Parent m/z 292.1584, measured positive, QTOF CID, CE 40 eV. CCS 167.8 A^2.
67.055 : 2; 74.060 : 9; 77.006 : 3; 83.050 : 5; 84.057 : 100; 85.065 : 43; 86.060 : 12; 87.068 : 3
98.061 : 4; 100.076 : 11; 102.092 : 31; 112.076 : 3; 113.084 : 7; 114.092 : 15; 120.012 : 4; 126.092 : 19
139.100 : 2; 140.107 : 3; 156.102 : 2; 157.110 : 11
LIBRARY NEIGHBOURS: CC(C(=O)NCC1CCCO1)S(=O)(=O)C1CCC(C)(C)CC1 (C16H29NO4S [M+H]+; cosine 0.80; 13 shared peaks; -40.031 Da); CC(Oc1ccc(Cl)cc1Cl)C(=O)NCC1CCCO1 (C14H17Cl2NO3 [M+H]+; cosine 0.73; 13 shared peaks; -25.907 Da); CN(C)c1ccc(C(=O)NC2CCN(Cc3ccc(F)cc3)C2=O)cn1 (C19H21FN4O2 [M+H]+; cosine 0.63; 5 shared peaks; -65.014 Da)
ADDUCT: [M+H]+
CANDIDATE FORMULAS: C13H23ClFN3O (-0.8 ppm), C13H25NO4S (+2.4 ppm), C14H18FN5O (+5.4 ppm), C13H26ClN3S (-8.5 ppm); 15 CHNOPSFCl formulas within 10 ppm
FORMULA: C13H25NO4S
SMILES: CC(C(=O)NCC1CCCO1)S(=O)(=O)CC(C)(C)C
